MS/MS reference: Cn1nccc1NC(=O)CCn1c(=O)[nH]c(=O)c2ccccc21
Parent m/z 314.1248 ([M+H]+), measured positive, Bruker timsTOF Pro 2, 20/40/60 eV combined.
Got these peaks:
m/z 77.0395 = 0.06 "C6H5+"; 83.0490 = 0.02; 98.0720 = 0.69 "C4H8N3+"; 104.0506 = 0.02; 105.0344 = 0.04; 127.0136 = 0.04; 132.0448 = 0.68; 134.0719 = 0.03 "C7H8N3+"; 146.0235 = 0.09 "C8H4NO2+"; 152.0820 = 0.31 "C7H10N3O+"; 155.0078 = 0.02; 163.0506 = 0.24 "C8H7N2O2+"; 175.0509 = 0.39 "C9H7N2O2+"; 217.0614 = 1.00 "C11H9N2O3+"; 314.1254 = 0.69 "C15H16N5O3+"
